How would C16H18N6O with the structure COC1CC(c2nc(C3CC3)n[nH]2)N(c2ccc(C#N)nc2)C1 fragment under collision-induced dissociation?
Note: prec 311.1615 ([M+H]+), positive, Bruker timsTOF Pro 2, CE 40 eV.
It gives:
{(78.035 2)  (82.041 2)  (93.045 2)  (110.072 14)  (117.045 22)  (120.057 3)  (132.057 9)  (136.088 18)  (143.061 4)  (144.056 40)  (146.072 3)  (160.087 8)  (161.059 4)  (164.083 5)  (170.072 100)  (176.083 13)  (182.072 3)  (195.067 5)  (202.098 11)}
CCS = 179.9
